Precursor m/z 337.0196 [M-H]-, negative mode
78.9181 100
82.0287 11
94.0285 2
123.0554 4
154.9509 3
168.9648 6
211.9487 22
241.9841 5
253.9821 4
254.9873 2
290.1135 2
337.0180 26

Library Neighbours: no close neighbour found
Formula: C14H15BrN2O3
Precursor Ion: C14H14BrN2O3-
Name: 3-bromo-4-({methyl[(5-methyl-1,2-oxazol-3-yl)methyl]amino}methyl)benzoic acid
Smiles: Cc1cc(CN(C)Cc2ccc(C(=O)O)cc2Br)no1
Instrument: Bruker timsTOF Pro 2
Collision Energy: stepped 20/40/60 eV
Ccs: 185.3
